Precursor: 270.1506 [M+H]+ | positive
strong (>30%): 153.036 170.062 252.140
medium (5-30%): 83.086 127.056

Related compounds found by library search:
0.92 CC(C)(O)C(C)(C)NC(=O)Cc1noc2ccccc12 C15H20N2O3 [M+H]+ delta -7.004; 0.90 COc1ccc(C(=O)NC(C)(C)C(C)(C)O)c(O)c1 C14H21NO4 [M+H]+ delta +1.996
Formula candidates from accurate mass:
C7H20FN7OS (-0.3 ppm), C14H20FNO3 (+2.2 ppm), C14H23NO2S (-6.0 ppm), C17H19NO2 (+6.5 ppm); 16 CHNOPSFCl formulas within 10 ppm
What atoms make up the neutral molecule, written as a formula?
C14H20FNO3
Identify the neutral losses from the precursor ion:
H2O (water) to 252.140
Assigned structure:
COc1cc(C(=O)NC(C)(C)C(C)(C)O)ccc1F
Compound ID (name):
4-fluoro-N-(3-hydroxy-2,3-dimethylbutan-2-yl)-3-methoxybenzamide
Which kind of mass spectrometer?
Bruker timsTOF Pro 2
Energy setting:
20 eV
CCS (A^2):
162.3
